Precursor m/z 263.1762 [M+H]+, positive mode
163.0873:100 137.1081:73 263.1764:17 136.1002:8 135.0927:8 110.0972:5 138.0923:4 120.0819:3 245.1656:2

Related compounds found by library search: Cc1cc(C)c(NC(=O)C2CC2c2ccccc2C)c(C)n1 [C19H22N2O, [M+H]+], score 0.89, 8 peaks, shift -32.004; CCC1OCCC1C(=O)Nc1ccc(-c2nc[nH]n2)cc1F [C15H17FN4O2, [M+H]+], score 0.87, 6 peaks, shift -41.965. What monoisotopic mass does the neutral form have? 262.1681. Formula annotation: C15H22N2O2. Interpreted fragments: 163.0873 C9H11N2O+; 137.1081 C8H13N2+; 136.1002 C8H12N2+; 135.0927 C8H11N2+; 120.0819 C8H10N+; 110.0972 C7H12N+. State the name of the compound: (2S,3S)-2-methyl-N-(2,4,6-trimethylpyridin-3-yl)oxane-3-carboxamide. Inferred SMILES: Cc1cc(C)c(NC(=O)C2CCCOC2C)c(C)n1. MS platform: Bruker timsTOF Pro 2. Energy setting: 40 eV. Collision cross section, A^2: 162.1.
